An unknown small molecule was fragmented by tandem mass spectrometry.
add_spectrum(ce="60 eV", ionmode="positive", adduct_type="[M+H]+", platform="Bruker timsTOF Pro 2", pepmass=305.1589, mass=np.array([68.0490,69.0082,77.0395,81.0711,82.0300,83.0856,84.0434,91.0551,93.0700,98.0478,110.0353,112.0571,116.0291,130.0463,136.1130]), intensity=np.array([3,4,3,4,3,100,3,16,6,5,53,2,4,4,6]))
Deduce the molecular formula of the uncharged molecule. C13H19F3N4O. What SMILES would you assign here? Cc1c(C(=O)NC(C)C(F)(F)F)nnn1CC1CCCC1.
